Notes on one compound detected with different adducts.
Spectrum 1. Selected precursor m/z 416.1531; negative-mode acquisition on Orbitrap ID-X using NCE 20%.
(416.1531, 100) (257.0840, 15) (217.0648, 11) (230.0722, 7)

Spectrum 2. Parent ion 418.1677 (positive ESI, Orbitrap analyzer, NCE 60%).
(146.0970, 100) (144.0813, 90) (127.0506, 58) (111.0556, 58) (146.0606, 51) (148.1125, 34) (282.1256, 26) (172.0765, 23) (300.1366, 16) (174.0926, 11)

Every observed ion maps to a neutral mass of 417.1604 from 416.1531 as [M-H]-, 417.1604 from 418.1677 as [M+H]+.
Top-ranked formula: C23H20FN5O2
Which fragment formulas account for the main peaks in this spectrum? from the [M-H]- precursor, 257.0840 C13H10FN4O-
Predicted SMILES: Cc1nc(-c2noc(-c3ccc(F)cc3)n2)cn1CC(=O)Nc1ccc2c(c1)CCC2
